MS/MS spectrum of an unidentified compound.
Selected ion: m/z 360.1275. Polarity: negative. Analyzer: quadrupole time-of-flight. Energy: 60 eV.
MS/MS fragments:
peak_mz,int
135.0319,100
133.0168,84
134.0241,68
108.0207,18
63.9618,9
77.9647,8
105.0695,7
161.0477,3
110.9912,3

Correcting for [M-H]-, the parent compound comes out at 360.1275 + 1.0073 = 361.1348 Da.
Taking C19H23NO4S from the 78 candidates at 10 ppm (0.0 ppm error, RDBE 9).
How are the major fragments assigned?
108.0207 C6H4O2-, loss of C13H18NO2S
105.0695 C8H9-, loss of C11H13NO4S
77.9647 NO2S-, loss of C19H22O2
63.9618 O2S-, loss of C19H22NO2
It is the C19H23NO4S compound drawn as O=S(=O)(Cc1ccccc1C)NC1CCOc2ccc(OCC)cc21.
